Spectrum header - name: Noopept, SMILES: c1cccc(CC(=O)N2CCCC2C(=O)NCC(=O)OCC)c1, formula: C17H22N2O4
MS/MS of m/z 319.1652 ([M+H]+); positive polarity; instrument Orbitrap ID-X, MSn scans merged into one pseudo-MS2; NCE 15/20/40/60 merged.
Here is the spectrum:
65.039,9 = C5H5+; 70.065,100 = C4H8N+; 91.054,34 = C7H7+; 188.107,32 = C12H14NO+; 216.102,17 = C13H14NO2+
